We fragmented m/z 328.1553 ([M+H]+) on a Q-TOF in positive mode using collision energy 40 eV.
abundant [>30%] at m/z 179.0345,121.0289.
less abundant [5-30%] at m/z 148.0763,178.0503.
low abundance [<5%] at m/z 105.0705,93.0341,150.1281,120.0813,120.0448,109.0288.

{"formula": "C19H21NO4", "smiles": "CCN(C(=O)c1ccc(OCC(=O)O)cc1)c1cc(C)cc(C)c1"}
